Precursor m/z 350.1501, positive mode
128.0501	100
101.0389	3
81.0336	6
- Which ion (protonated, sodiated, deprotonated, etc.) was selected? [M+H]+
- What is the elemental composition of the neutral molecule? C20H19N3O3
- Compound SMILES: O=C(NCc1ccco1)C1CCCN1C(=O)c1ccc2ccccc2n1
- Instrument: Bruker timsTOF Pro 2
- CE: 60 eV
- CCS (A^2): 182.5
